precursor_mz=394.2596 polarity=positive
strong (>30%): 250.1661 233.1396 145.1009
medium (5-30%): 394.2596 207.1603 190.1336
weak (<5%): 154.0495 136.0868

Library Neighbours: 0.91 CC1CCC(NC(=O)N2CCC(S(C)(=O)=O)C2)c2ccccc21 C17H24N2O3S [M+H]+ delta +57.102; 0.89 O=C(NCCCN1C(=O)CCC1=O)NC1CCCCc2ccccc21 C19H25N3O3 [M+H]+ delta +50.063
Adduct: [M+H]+
Candidate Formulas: C15H32F5N5O (-1.0 ppm), C23H31N5O (-1.4 ppm), C22H35NO5 (+2.0 ppm), C16H36N5O4P (+4.7 ppm); 13 CHNOPSFCl formulas within 5 ppm
Formula: C23H31N5O
Fragments: 250.1661 C12H20N5O+; 233.1396 C12H17N4O+; 145.1009 C11H13+
Smiles: N1(c2cc(C)nc(C)n2)CCC(NC(=O)NC2CCCc3ccc(C)cc32)CC1
Instrument: Orbitrap ID-X
Collision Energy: NCE 30
